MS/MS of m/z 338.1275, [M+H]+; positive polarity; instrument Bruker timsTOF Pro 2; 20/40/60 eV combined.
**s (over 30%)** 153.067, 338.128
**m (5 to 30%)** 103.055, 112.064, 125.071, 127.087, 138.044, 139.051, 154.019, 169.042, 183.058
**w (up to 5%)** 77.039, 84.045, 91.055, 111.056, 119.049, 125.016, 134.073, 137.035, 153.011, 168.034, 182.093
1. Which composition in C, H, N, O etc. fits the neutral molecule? C16H20ClN3O3
2. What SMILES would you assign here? COc1ccc(Cl)cc1CCNC(=O)c1c(C)nn(C)c1OC
3. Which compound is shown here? N-[2-(5-chloro-2-methoxyphenyl)ethyl]-5-methoxy-1,3-dimethyl-1H-pyrazole-4-carboxamide
